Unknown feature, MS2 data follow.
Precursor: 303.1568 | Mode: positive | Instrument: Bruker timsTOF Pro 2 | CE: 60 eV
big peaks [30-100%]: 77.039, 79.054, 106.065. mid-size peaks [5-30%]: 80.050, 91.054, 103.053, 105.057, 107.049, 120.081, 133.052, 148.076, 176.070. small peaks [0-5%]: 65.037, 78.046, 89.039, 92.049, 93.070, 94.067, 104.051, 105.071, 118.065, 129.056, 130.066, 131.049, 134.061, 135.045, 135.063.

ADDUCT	[M+H]+
FORMULA	C14H18N6O2
SMILES	CC(=O)Nc1cc(C(=O)NC(C)c2nnnn2C)ccc1C
